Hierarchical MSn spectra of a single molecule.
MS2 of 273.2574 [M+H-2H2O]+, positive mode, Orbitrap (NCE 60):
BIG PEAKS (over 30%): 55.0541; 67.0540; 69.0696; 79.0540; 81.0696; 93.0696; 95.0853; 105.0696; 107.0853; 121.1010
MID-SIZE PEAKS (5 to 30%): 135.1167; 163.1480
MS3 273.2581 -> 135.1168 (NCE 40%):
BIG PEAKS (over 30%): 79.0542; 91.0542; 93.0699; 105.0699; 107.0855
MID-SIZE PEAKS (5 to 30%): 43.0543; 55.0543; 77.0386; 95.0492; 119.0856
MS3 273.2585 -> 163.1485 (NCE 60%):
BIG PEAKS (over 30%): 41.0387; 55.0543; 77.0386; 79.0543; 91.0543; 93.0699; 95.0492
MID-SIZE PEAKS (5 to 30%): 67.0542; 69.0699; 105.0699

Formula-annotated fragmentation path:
C20H33+ -(C10H18)-> C10H15+
C20H33+ -(C8H14)-> C12H19+
{"formula": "C20H36O2", "class": "Diterpenoids", "smiles": "CC1(C)CCCC2(C)C1CCC(C)(O)C2CCC(C)(O)C=C", "name": "Sclareol", "reported_from": "Salvia sclarea, Cistus creticus, among others"}
